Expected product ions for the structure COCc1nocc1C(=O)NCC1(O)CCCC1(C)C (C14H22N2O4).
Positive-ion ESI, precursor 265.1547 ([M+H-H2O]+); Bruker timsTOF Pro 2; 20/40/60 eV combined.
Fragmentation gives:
67.055 = 3 <C5H7+>
81.070 = 2 <C6H9+>
109.101 = 8 <C8H13+>
110.024 = 2 <C5H4NO2+>
125.035 = 3 <C5H5N2O2+>
140.035 = 100 <C6H6NO3+>
169.061 = 72 <C7H9N2O3+>
233.129 = 4 <C13H17N2O2+>
265.155 = 21 <C14H21N2O3+>
CCS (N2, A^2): 160.5
